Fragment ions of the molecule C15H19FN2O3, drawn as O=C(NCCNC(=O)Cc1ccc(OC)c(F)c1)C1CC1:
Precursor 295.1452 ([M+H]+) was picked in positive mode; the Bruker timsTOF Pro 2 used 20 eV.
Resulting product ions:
{"mz": [209.109,112.076,210.093,227.120,129.103,295.146,111.092,139.056],
 "intensity": [1.000,0.624,0.614,0.349,0.271,0.224,0.102,0.100],
 "ion": ["C11H14FN2O+","C6H10NO+","C11H13FNO2+","C11H16FN2O2+","C6H13N2O+","C15H20FN2O3+","C6H11N2+","C8H8FO+"]}
